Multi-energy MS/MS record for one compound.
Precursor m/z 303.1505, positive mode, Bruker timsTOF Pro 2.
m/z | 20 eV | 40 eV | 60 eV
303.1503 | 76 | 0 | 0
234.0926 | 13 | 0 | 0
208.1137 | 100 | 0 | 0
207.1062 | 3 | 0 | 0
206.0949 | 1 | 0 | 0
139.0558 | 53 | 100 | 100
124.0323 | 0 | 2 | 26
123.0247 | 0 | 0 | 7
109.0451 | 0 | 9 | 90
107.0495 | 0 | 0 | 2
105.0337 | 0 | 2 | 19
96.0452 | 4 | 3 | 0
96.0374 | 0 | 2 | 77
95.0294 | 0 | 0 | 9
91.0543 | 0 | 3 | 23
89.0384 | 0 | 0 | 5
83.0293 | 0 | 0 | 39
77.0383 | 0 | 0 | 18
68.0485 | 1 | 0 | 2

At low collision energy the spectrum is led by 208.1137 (C12H15FNO+); at high energy, 139.0558 (C8H8FO+) takes over.
Q: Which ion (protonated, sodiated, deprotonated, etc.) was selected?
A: [M+H]+
Q: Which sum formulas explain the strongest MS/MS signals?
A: 208.1137 C12H15FNO+, 139.0558 C8H8FO+, 124.0323 C7H5FO+, 109.0451 C7H6F+, 105.0337 C7H5O+, 96.0374 C6H5F+, 91.0543 C7H7+, 83.0293 C5H4F+
Q: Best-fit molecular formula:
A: C17H19FN2O2
Q: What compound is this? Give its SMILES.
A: COc1cccc(CN2CCC(Oc3cccnc3)C2)c1F
